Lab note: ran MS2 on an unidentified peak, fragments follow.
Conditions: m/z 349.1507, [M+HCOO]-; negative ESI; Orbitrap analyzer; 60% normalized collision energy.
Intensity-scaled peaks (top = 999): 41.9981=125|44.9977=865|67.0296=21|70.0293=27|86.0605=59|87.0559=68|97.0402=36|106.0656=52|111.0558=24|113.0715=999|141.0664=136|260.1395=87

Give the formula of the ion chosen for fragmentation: C16H21N4O5-. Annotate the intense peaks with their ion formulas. 141.0664 C6H9N2O2-; 113.0715 C5H9N2O-; 41.9981 CNO-. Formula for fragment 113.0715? C5H9N2O-. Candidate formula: C15H20N4O3. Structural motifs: amide, lactam, urea, benzene ring. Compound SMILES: Cc1ccc(N2CCC(NC(=O)C(C)NC(N)=O)C2=O)cc1.
